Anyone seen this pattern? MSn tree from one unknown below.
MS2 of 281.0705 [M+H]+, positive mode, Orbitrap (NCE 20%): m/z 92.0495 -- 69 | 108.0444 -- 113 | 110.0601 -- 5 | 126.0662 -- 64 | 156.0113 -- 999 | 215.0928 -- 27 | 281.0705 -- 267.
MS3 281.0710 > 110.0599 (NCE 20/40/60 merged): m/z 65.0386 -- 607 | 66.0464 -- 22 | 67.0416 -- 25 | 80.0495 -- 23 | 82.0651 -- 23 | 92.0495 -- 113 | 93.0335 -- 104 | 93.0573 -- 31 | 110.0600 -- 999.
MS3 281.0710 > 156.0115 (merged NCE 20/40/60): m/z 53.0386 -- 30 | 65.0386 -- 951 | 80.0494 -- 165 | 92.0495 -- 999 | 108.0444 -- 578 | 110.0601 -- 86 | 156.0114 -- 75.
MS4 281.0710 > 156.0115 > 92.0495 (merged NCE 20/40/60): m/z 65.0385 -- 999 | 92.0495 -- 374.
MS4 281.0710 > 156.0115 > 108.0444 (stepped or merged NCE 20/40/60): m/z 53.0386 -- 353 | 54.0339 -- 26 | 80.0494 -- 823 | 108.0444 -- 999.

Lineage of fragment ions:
C11H13N4O3S+ -(C5H7N3O)-> C6H6NO2S+ -(O2S)-> C6H6N+
C11H13N4O3S+ -(C5H7N3O)-> C6H6NO2S+ -(OS)-> C6H6NO+
{"formula": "C11H12N4O3S", "smiles": "COc1nccnc1NS(=O)(=O)c1ccc(N)cc1", "name": "Sulfalene"}
